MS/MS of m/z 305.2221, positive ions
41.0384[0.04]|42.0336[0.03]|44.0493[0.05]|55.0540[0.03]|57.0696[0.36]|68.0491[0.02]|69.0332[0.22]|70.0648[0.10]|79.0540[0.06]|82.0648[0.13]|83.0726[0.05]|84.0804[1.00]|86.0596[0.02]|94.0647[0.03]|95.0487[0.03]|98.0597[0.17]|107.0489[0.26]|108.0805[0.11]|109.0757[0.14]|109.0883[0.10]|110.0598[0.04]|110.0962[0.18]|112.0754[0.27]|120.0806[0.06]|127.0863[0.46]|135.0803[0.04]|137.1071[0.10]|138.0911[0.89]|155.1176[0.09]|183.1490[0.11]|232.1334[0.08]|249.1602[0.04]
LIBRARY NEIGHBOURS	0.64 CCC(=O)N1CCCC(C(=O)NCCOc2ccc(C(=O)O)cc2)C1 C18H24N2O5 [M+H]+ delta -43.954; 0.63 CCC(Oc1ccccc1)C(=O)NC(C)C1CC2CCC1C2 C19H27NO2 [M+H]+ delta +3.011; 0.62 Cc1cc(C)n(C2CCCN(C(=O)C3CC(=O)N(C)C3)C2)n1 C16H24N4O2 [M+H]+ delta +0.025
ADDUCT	[M+H]+
NEUTRAL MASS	304.2151
FORMULA	C18H28N2O2
PRECURSOR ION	C18H29N2O2+
DIAGNOSTIC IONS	57.0696 = butyl cation
GROUPS	amide, tertiary amine, benzene ring, pyrrolidine
SMILES	CC(C)(C)NC(=O)C1CCN(CCCOc2ccccc2)C1
INSTRUMENT	Orbitrap ID-X
COLLISION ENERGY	NCE 60%
